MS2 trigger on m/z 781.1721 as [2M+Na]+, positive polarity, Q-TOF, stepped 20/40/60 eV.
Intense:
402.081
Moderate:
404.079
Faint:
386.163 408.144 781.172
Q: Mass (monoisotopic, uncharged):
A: 379.0912
Q: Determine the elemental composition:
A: C18H21NO4S2
